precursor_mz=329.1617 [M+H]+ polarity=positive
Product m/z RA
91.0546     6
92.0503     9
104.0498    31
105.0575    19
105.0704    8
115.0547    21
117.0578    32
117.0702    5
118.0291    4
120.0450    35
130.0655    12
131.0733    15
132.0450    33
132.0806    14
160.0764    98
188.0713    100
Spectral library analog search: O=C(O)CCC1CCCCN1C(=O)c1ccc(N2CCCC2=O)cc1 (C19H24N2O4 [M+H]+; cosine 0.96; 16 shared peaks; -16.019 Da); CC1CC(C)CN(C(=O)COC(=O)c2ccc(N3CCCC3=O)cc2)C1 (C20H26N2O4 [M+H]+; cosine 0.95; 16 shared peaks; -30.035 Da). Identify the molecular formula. C17H20N4O3. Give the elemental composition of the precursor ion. C17H21N4O3+. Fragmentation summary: 188.0713 C11H10NO2+; 160.0764 C10H10NO+; 132.0450 C8H6NO+; 120.0450 C7H6NO+; 117.0578 C8H7N+. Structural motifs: amide; lactam; benzene ring. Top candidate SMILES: CC(C)(NC(=O)c1ccc(N2CCCC2=O)cc1)c1nc(C)no1. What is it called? N-[2-(3-methyl-1,2,4-oxadiazol-5-yl)propan-2-yl]-4-(2-oxopyrrolidin-1-yl)benzamide. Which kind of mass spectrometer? Bruker timsTOF Pro 2. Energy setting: 60 eV. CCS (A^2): 183.9.
